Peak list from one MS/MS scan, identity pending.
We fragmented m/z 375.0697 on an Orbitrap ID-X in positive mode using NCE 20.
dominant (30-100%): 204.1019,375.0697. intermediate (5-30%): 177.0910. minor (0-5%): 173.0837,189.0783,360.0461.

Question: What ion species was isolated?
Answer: [M+H]+
Question: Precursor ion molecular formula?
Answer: C18H20BrN2O2+
Question: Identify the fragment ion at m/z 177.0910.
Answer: C11H13O2+
Question: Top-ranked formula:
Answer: C18H19BrN2O2
Question: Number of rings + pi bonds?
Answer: 10
Question: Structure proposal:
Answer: COc1cc2c(cc1OC)C(c1ccc(Br)cc1)=NNC(C)C2
Question: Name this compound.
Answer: 1-(4-Bromophenyl)-7,8-dimethoxy-4-methyl-4,5-dihydro-3H-benzo[d][1,2]diazepine
